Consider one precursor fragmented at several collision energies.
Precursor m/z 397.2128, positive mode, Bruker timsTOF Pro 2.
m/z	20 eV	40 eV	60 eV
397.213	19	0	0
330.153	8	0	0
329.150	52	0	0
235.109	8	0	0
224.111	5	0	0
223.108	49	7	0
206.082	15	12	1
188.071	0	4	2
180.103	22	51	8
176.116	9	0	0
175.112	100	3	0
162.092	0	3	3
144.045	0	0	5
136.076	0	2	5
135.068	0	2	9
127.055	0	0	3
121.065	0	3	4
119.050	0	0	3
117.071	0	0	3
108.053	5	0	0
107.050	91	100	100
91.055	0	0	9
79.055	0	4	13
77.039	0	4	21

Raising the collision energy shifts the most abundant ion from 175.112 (C12H15O+) to 107.050 (C7H7O+).
- So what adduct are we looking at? [M+H]+
- Which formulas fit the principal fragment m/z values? 329.150 C18H21N2O4+, 223.108 C11H15N2O3+, 206.082 C11H12NO3+, 180.103 C10H14NO2+, 175.112 C12H15O+, 107.050 C7H7O+, 79.055 C6H7+, 77.039 C6H5+
- Proposed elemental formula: C23H28N2O4
- Annotated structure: O=C(NCc1ccccc1OC1CCCC1)N1CCOC(c2cccc(O)c2)C1
